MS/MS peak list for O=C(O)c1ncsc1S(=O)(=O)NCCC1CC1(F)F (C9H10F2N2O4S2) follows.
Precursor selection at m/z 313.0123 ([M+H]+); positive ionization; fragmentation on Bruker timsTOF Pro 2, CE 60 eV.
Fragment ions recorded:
m/z 164.9794 (25.5), 164.0001 (10.6), 139.0047 (11.9), 136.0237 (11.8) <C4H7FNOS+>, 112.0060 (8.8), 111.9859 (18.4), 111.0035 (6.8), 110.0071 (7.5), 109.9842 (19.3), 109.0103 (8.5), 108.9924 (13.1), 104.0515 (16.1), 101.9816 (24.1), 86.0062 (19.0) <C3H4NS+>, 85.0448 (30.3) <C5H6F+>, 84.9985 (28.2) <C3H3NS+>, 84.9747 (8.6), 83.9907 (100.0) <C3H2NS+>, 77.0206 (64.1) <C3H3F2+>, 70.9833 (28.6) <C2HNS+>.
CCS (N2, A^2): 155.7
